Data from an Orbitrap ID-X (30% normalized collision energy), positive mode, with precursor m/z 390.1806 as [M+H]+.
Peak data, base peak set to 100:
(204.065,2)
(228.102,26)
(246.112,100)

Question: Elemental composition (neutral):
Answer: C23H23N3O3
Question: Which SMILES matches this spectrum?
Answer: CCCn1cc(-c2nc(-c3ccccc3OCC)no2)c(=O)c2cc(C)ccc21
